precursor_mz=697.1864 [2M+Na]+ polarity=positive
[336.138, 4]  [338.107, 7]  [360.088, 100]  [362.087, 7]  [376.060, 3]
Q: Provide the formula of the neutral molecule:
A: C16H19NO5S
Q: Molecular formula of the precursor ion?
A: C32H38N2NaO10S2+
Q: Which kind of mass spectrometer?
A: Bruker timsTOF Pro 2
Q: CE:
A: 20 eV
Q: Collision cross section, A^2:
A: 240.0
